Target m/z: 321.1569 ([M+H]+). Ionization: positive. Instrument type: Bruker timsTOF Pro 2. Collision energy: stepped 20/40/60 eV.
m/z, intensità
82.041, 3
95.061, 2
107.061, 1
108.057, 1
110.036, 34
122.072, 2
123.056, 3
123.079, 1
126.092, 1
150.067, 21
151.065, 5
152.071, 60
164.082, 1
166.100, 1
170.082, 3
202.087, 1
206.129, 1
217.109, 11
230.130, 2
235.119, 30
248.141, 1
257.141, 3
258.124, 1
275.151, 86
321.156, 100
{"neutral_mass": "320.1485", "precursor_ion": "C15H21N4O4+", "fragments": "275.151 C14H19N4O2+; 235.119 C11H15N4O2+; 152.071 C8H10NO2+; 150.067 C7H8N3O+; 110.036 C4H4N3O+", "neutral_losses": "CH2O2 (formic acid (or H2O + CO)) to 275.151", "formula": "C15H20N4O4", "rdbe": "8", "groups": "carboxylic acid, amide, pyrazole", "smiles": "CC(C)(C)c1cc(C(=O)Nc2cnn(C(C)(C)C(=O)O)c2)no1"}
